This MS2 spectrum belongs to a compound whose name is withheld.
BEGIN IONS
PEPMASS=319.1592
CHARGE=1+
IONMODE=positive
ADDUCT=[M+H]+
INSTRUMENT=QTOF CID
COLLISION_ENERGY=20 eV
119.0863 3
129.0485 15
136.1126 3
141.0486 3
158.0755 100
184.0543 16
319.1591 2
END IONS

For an [M+H]+ ion, the uncharged species has mass 319.1592 - 1.0073 = 318.1519 Da.
Of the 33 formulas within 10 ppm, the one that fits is C16H22N4OS (+1.5 ppm, RDBE 8).
Product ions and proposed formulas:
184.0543 C7H10N3OS+, loss of C9H13N
158.0755 C6H12N3S+, loss of C10H11NO
129.0485 C5H9N2S+, loss of C11H14N2O
119.0863 C9H11+, loss of C7H12N4OS
Which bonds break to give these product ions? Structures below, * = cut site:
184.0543 *C(=O)NCc1nnc(C(C)C)s1
158.0755 *NCc1nnc(C(C)C)s1
129.0485 *c1nnc(C(C)C)s1
119.0863 *CCc1ccccc1C
Spectrum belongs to 1-[2-(2-methylphenyl)ethyl]-3-{[5-(propan-2-yl)-1,3,4-thiadiazol-2-yl]methyl}urea (C16H22N4OS); structure given as Cc1ccccc1CCNC(=O)NCc1nnc(C(C)C)s1.
